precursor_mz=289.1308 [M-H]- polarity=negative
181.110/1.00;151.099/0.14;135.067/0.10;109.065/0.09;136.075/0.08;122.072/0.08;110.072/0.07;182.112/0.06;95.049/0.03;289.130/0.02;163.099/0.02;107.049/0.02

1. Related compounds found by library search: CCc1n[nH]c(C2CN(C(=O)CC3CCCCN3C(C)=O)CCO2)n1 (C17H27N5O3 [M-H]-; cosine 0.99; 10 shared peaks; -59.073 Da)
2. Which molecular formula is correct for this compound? C14H18N4O3
3. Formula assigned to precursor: C14H17N4O3-
4. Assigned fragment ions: 181.110 C8H13N4O-, 151.099 C7H11N4-, 136.075 C8H10NO-, 135.067 C6H7N4-, 122.072 C6H8N3-
5. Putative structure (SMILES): C1CN(C(=O)Cc2ccoc2)CC(c2nc(CC)n[nH]2)O1
6. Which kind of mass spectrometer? Bruker timsTOF Pro 2
7. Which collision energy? stepped 20/40/60 eV
8. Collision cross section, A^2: 169.2
